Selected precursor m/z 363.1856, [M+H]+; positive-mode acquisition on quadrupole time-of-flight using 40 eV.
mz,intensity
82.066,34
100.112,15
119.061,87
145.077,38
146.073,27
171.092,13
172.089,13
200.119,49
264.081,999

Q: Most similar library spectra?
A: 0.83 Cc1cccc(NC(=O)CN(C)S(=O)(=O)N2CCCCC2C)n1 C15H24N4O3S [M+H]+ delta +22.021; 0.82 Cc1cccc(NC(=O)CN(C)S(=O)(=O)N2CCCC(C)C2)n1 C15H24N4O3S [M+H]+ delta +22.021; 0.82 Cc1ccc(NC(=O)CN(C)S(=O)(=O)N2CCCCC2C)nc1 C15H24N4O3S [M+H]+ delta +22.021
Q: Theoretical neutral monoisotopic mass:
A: 362.1776
Q: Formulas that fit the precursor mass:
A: C26H22N2 (+0.1 ppm), C12H25F3N4O5 (+1.7 ppm), C18H26N4O2S (+1.9 ppm), C11H23FN10OS (+6.1 ppm), C12H26ClF3N6O (-7.0 ppm); 61 CHNOPSFCl formulas within 10 ppm
Q: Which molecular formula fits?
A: C18H26N4O2S
Q: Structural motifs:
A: sulfonamide; benzene ring; piperidine; imidazole
Q: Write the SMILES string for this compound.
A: O=S(=O)(N1CCCCCC1)N1CCC(c2nc3ccccc3[nH]2)CC1
